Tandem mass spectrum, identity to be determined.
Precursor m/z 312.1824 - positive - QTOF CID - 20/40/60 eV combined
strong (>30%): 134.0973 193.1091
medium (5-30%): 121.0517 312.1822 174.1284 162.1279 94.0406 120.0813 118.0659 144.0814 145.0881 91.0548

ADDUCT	[M+H]+
FORMULA	C17H21N5O
SMILES	c1cnc(N)c(C(=O)N2Cc3ccccc3N(C)CC2CC)n1
